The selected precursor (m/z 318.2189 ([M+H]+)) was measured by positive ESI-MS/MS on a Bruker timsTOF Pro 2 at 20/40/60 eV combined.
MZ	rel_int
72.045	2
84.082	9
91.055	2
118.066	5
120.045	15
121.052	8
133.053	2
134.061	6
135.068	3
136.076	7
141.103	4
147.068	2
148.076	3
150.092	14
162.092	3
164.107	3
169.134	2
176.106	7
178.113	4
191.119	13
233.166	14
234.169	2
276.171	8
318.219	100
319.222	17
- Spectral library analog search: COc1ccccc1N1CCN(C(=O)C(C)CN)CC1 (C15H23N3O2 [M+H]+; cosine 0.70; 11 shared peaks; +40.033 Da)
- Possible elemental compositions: C18H27N3O2 (+4.1 ppm), C8H25F2N9O2 (+5.3 ppm), C13H25F2N7 (-7.3 ppm), C15H28F5N (-8.1 ppm), C23H27N (-8.6 ppm); 13 CHNOPSFCl formulas within 10 ppm
- Proposed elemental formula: C18H27N3O2
- MS2 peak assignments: 233.166 C14H21N2O+; 191.119 C11H15N2O+; 150.092 C9H12NO+; 120.045 C7H6NO+; 84.082 C5H10N+
- m/z 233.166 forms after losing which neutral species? C4H7NO
- Deduced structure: COc1ccccc1N1CCC(C)N(CC(=O)NC2CC2)CC1
